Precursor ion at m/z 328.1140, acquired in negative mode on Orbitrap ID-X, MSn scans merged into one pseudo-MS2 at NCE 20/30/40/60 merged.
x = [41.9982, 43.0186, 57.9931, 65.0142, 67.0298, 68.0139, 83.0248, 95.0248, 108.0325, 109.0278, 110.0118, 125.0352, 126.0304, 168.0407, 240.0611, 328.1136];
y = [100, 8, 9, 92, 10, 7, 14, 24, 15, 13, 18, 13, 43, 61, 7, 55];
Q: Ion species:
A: [M-H]-
Q: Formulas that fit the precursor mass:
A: C10H19N9S2 (+2.4 ppm), C13H19N3O7 (-3.1 ppm), C15H13F2N7 (+3.7 ppm), C10H19F3N5O2P (-4.8 ppm); 27 CHNOPSFCl formulas within 5 ppm
Q: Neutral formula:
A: C13H19N3O7
Q: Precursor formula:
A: C13H18N3O7-
Q: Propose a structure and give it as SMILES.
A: CC(C)C(=O)OCC1OC(n2ccc(NO)nc2=O)C(O)C1O
